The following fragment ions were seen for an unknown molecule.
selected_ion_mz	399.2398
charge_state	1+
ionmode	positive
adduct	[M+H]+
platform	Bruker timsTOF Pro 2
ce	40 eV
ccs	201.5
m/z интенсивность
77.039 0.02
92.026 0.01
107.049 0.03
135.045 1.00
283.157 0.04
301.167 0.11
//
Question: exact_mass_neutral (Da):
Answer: 398.2318
Question: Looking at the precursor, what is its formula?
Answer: C22H31N4O3+
Question: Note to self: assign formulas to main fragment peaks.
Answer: 301.167 C16H21N4O2+; 283.157 C16H19N4O+; 135.045 C8H7O2+; 107.049 C7H7O+
Question: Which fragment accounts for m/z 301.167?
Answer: C16H21N4O2+
Question: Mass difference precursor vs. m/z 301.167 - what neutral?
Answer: C6H10O
Question: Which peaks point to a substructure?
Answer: 135.045 = methylenedioxybenzyl or methoxybenzoyl, 77.039 = phenyl
Question: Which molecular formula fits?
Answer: C22H30N4O3
Question: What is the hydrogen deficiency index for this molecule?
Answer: 10
Question: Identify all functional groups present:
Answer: amide, methoxy, benzene ring, piperidine, pyrazole
Question: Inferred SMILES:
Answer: COc1ccc(C(=O)Nc2c[nH]nc2C2CCCN(C(=O)CCC(C)C)C2)cc1
